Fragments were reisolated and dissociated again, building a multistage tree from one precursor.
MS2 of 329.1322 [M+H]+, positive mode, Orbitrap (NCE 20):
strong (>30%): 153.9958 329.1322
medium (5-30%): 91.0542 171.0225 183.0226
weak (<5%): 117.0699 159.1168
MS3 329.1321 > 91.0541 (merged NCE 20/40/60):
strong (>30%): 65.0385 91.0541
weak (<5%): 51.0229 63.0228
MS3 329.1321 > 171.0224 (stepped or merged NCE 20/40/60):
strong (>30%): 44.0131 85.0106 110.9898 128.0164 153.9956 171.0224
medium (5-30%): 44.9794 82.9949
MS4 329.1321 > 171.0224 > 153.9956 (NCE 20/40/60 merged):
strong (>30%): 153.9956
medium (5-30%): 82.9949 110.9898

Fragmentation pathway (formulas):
C18H21N2O2S+ -(C11H14N2O2S)-> C7H7+
C18H21N2O2S+ -(C12H14)-> C6H7N2O2S+ -(H3N)-> C6H4NO2S+
Q: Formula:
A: C18H20N2O2S
Q: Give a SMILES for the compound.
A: NC(=O)c1csc(C(=O)N2CCCC2CCc2ccccc2)c1
